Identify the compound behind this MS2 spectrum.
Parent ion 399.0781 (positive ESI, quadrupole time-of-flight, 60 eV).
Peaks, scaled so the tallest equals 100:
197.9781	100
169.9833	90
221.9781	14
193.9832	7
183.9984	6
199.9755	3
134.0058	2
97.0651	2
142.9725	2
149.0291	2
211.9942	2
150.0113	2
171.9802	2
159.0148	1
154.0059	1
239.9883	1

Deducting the [M+H]+ adduct from the precursor gives 399.0781 - 1.0073 = 398.0708 Da.
Taking C17H19ClN2O5S from the 232 candidates at 10 ppm (+1.3 ppm error, RDBE 9).
Explained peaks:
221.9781 C10H5ClNOS+, loss of C7H15NO4
197.9781 C8H5ClNOS+, loss of C9H15NO4
193.9832 C9H5ClNS+, loss of C8H15NO5
183.9984 C8H7ClNS+, loss of C9H13NO5
169.9833 C7H5ClNS+, loss of C10H15NO5
Spectrum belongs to 4-{[2-(6-chloro-3-oxo-3,4-dihydro-2H-1,4-benzothiazin-2-yl)acetamido]methyl}oxane-4-carboxylic acid (C17H19ClN2O5S); structure given as O=C(CC1Sc2ccc(Cl)cc2NC1=O)NCC1(C(=O)O)CCOCC1.
